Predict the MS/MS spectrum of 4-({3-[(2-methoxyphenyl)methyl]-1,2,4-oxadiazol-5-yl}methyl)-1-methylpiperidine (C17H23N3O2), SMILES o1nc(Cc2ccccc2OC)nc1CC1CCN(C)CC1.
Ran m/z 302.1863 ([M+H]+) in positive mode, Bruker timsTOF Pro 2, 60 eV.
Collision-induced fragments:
strong (>30%): 91.055 [C7H7+]
medium (5-30%): 96.081 [C6H10N+] 65.039 [C5H5+]
weak (<5%): 77.038 [C6H5+] 94.065 [C6H8N+] 121.065 [C8H9O+] 81.057 [C5H7N+] 80.049 [C5H6N+] 93.070 [C7H9+] 79.054 [C6H7+]
